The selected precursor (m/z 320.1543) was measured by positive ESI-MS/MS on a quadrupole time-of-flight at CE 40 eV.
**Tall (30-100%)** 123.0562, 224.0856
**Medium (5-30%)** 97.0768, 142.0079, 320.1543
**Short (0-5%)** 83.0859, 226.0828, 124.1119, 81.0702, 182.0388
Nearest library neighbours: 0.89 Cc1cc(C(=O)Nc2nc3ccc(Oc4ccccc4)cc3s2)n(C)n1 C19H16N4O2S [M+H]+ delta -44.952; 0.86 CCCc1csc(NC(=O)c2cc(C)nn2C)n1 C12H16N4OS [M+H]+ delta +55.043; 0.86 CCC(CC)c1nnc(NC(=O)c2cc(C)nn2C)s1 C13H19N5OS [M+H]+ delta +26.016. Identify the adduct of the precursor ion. [M+H]+. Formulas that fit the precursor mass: C15H21N5OS (+1.1 ppm), C13H23FN3O3P (+2.9 ppm), C20H18FN3 (-4.6 ppm), C11H23F2NO7 (+8.7 ppm), C12H25N5OS2 (-9.5 ppm); 32 CHNOPSFCl formulas within 10 ppm. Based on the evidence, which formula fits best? C15H21N5OS. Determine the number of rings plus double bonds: 8. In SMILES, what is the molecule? Cc1cc(C(=O)Nc2nnc(CC3CCCCC3)s2)n(C)n1. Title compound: N-[5-(cyclohexylmethyl)-1,3,4-thiadiazol-2-yl]-1,3-dimethyl-1H-pyrazole-5-carboxamide.
